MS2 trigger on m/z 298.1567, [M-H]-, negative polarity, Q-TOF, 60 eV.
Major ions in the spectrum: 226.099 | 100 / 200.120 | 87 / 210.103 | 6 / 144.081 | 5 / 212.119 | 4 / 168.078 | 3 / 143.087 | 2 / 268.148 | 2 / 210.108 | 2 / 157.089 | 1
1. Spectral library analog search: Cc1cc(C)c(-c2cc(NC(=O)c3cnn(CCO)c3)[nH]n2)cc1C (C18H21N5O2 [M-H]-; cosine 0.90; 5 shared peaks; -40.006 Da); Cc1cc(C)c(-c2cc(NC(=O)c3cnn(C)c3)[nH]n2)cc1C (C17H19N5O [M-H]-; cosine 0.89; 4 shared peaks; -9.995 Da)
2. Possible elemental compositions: C11H27Cl2N5 (-1.3 ppm), C17H21N3O2 (+2.0 ppm), C14H25N3O2S (-9.3 ppm); 22 CHNOPSFCl formulas within 10 ppm
3. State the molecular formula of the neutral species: C17H21N3O2
4. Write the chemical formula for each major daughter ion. 226.099 C13H12N3O-, 212.119 C13H14N3-, 210.103 C13H12N3-, 200.120 C12H14N3-
5. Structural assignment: Cc1cc(C)c(-c2cc(NC(=O)C3CCOC3)n[nH]2)cc1C
6. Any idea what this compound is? N-[3-(2,4,5-trimethylphenyl)-1H-pyrazol-5-yl]oxolane-3-carboxamide
